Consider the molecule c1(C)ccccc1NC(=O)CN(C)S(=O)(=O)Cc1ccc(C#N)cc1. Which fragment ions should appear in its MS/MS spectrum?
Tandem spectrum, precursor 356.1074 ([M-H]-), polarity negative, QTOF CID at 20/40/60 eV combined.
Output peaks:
m/e:
106.0667,116.0506,177.1033,180.0138
height:
90,999,30,61
ann:
C7H8N-,C8H6N-,C10H13N2O-,C8H6NO2S-
